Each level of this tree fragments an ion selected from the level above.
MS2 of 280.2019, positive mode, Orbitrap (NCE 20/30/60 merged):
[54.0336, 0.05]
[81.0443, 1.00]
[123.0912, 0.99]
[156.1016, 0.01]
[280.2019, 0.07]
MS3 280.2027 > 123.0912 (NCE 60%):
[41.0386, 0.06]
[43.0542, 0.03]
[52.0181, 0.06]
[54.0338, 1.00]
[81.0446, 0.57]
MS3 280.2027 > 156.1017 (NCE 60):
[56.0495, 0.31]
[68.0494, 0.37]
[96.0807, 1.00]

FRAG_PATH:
C15H26N3O2+ -(C8H15NO2)-> C7H11N2+
C15H26N3O2+ -(C7H12N2)-> C8H14NO2+
adduct	[M+H]+
formula	C15H25N3O2
smiles	CC(C)n1cc(CN2CCCC(CCC(=O)O)C2)cn1
